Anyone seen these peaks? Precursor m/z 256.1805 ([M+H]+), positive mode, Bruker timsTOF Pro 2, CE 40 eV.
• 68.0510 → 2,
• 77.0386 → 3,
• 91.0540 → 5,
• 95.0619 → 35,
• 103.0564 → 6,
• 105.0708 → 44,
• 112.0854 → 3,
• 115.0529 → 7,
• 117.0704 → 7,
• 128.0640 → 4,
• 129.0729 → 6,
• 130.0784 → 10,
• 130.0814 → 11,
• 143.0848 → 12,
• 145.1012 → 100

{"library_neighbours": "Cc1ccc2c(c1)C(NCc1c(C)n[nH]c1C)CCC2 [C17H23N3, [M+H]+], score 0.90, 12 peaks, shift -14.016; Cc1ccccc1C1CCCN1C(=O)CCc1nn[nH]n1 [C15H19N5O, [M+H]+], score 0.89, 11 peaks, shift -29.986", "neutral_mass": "255.1735", "candidate_formulas": "C16H21N3 (-1.3 ppm), C13H22FN3O (-5.7 ppm), C15H26ClN (-8.4 ppm); 4 CHNOPSFCl formulas within 10 ppm", "formula": "C16H21N3", "diagnostic_ions": "91.0540 = benzyl/tropylium, 77.0386 = phenyl", "smiles": "Cc1ccc2c(c1)C(NCc1n[nH]cc1C)CCC2"}
